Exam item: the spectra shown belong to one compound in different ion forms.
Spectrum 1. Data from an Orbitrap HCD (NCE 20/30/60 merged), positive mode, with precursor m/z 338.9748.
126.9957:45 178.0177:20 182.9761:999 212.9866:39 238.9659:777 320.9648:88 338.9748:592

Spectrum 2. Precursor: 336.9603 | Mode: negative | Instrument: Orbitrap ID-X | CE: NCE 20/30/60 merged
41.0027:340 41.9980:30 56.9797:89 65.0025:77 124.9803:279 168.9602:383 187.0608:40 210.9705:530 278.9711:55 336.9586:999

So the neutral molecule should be 337.9675 from 338.9748 as [M+H]+; 337.9676 from 336.9603 as [M-H]-.
formula: C14H8Cl2N2O2S
fragments: from the [M+H]+ precursor, 320.9648 C14H7Cl2N2OS+; 238.9659 C11H5Cl2O2+; 212.9866 C10H7Cl2O+; 182.9761 C9H5Cl2+; 126.9957 C4H3N2OS+
name: 5-(2,4-dichlorophenyl)-N-(1,3-thiazol-2-yl)furan-2-carboxamide
smiles: O=C(Nc1nccs1)c1ccc(-c2ccc(Cl)cc2Cl)o1
